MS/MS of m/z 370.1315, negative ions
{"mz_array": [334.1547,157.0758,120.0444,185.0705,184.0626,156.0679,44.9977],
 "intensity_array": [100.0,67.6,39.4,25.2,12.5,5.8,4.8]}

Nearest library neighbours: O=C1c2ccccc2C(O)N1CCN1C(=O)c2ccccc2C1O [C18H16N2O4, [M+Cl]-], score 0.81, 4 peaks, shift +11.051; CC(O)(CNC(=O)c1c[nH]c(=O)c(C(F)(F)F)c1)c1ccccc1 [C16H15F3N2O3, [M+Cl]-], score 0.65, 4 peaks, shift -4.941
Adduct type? [M+Cl]-
Q: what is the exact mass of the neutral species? 335.1634
Candidate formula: C20H21N3O2
Molecular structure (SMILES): CCOc1ccc(N2CC(c3nc4ccc(C)cc4[nH]3)CC2=O)cc1
Instrument: Orbitrap ID-X
CE: NCE 15/20/60 merged
